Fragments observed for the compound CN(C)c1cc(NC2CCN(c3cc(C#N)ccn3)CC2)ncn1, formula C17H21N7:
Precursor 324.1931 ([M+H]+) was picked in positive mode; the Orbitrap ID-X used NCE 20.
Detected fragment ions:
132.0555 12 C7H6N3+
186.1024 19 C11H12N3+
324.1927 100 C17H22N7+
